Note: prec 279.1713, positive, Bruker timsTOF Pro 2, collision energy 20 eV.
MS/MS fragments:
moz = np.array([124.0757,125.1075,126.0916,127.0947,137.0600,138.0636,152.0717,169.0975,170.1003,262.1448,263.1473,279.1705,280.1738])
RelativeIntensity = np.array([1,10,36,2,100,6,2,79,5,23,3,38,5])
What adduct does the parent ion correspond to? [M+H]+. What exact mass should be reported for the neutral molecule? 278.1630. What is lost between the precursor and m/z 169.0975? C7H10O. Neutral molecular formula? C15H22N2O3. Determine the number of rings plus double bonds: 6. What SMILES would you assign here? o1c(CC)cc(C)c1C(=O)N1CCCC(CC(N)=O)C1.
